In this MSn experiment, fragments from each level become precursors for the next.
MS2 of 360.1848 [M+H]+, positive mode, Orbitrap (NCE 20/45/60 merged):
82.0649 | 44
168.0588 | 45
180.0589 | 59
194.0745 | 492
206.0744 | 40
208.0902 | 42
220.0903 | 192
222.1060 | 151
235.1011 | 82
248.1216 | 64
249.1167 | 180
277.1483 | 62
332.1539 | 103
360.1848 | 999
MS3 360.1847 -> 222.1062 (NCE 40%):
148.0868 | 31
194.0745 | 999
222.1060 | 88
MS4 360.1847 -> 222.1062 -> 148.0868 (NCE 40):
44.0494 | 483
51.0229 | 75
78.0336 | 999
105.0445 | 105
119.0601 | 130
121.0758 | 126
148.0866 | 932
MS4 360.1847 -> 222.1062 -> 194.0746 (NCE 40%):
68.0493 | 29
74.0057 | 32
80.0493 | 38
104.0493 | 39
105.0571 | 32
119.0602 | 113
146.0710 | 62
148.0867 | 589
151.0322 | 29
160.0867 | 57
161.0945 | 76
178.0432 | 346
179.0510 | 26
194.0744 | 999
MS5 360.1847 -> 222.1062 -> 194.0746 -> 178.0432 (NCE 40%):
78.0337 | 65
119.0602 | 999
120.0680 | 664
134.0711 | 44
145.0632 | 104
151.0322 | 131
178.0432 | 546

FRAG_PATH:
C18H26N5OS+ -(C7H10N2O)-> C11H16N3S+ -(C3H6S)-> C8H10N3+
C18H26N5OS+ -(C7H10N2O)-> C11H16N3S+ -(C2H4)-> C9H12N3S+ -(CH4)-> C8H8N3S+
- Molecular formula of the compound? C18H25N5OS
- What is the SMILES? CSc1nc(C2CCC2)cc(N2CCN(Cc3cc(C)on3)CC2)n1
- Known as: 4-cyclobutyl-6-{4-[(5-methyl-1,2-oxazol-3-yl)methyl]piperazin-1-yl}-2-(methylsulfanyl)pyrimidine
